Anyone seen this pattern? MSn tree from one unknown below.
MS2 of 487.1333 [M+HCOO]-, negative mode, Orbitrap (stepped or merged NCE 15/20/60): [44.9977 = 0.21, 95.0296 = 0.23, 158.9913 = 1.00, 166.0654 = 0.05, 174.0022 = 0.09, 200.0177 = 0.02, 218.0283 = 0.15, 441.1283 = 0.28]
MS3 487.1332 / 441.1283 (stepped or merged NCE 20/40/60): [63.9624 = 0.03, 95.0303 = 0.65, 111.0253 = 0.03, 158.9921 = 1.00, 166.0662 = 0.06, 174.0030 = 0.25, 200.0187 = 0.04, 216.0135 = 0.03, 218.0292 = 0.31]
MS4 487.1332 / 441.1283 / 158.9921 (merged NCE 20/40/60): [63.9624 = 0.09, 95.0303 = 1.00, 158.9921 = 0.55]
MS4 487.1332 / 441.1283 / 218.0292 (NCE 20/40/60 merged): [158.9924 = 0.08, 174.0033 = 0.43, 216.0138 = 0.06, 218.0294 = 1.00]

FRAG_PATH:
C24H24FN2O6S-, minus CH2O2 gives C23H22FN2O4S-, minus C17H18N2O2 gives C6H4FO2S-
C24H24FN2O6S-, minus CH2O2 gives C23H22FN2O4S-, minus C15H13NO gives C8H9FNO3S-
- What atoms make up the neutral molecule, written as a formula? C23H23FN2O4S
- Which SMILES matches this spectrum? O=S(=O)(c1ccc(F)cc1)N(CCO)CC(O)Cn1c2ccccc2c2ccccc21
